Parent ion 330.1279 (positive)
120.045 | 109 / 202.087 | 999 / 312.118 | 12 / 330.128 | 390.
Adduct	[M+H]+
Formula	C17H19N3O2S
Fragments	202.087 C12H12NO2+; 120.045 C7H6NO+
Smiles	Cc1nc(NC(=O)c2ccc(NC(=O)C3CC3C)cc2)sc1C
Name	N-(4,5-dimethyl-1,3-thiazol-2-yl)-4-(2-methylcyclopropaneamido)benzamide
Instrument	Bruker timsTOF Pro 2
Collision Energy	20 eV
Ccs	189.7
